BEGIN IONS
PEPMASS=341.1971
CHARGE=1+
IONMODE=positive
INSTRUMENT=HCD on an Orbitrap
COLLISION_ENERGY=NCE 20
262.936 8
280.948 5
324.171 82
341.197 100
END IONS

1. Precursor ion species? [M+H]+
2. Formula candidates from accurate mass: C19H24N4O2 (-0.3 ppm), C13H30Cl2N6 (-3.2 ppm), C14H24F4N4O (+3.5 ppm), C18H28O6 (+3.6 ppm), C16H25FN4O3 (-3.7 ppm); 18 CHNOPSFCl formulas within 5 ppm
3. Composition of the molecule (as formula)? C19H24N4O2
4. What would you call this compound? pentamidine
5. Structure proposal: c1cc(C(=N)N)ccc1OCCCCCOc1ccc(C(=N)N)cc1
